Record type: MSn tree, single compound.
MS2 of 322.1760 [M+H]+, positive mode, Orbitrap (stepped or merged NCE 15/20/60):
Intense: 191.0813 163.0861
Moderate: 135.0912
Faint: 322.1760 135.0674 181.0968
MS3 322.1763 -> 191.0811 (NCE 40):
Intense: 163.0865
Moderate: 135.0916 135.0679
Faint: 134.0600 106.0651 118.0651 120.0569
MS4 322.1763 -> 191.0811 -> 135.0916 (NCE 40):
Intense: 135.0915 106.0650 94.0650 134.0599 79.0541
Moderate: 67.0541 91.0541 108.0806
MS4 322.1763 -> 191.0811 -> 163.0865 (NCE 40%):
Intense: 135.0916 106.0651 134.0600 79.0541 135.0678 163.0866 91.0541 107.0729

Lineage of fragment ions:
C16H24N3O4+ -(C6H13NO2)-> C10H11N2O2+ -(C2O2)-> C8H11N2+
C16H24N3O4+ -(C6H13NO2)-> C10H11N2O2+ -(CO)-> C9H11N2O+
Which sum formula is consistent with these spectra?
C16H23N3O4
Write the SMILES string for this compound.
C(C(=O)NC(CC(C)C)C(=O)O)n1nc2c(cc1=O)CCCC2
